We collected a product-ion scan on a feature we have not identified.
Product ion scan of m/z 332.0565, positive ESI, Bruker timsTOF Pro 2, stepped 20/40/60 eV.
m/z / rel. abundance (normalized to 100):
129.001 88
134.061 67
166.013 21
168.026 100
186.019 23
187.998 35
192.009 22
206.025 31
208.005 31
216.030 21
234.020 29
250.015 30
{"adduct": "[M+H]+", "formula": "C14H12F3NO3S", "smiles": "FC(F)(F)c1ccccc1NC(=O)CS(=O)c1ccoc1C"}
